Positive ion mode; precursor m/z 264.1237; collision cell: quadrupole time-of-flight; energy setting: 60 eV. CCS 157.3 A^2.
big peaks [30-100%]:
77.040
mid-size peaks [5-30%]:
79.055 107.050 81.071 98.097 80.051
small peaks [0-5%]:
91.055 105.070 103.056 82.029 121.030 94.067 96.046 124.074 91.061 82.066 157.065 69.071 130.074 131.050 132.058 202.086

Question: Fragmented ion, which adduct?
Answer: [M+H]+
Question: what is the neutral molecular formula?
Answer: C14H17NO4
Question: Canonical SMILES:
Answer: c1ccccc1OCC1CCCN(C(=O)C(=O)O)C1
